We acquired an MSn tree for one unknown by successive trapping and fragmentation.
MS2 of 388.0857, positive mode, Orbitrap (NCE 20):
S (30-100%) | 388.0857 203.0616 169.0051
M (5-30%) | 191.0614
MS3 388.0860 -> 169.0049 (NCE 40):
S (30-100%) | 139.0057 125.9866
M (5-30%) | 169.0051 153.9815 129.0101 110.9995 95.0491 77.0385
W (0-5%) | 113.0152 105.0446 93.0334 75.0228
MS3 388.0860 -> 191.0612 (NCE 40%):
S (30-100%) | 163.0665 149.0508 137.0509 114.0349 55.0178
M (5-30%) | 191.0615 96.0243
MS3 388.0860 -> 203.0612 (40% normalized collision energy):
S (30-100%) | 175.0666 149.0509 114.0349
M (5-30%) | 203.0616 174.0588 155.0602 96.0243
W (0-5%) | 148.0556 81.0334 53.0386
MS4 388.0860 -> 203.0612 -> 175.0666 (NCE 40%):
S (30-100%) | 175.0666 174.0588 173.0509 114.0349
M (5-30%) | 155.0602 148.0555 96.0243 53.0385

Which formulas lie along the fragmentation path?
C19H16ClFN3O3+ -(C11H10FN3O)-> C8H6ClO2+
C19H16ClFN3O3+ -(C9H8ClNO2)-> C10H8FN2O+
C19H16ClFN3O3+ -(C8H8ClNO2)-> C11H8FN2O+ -(CO)-> C10H8FN2+
Adduct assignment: [M+H]+. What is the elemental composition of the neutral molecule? C19H15ClFN3O3. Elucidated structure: COc1ccc(Cl)cc1C(=O)N1CCc2nc3ccc(F)cn3c(=O)c2C1.
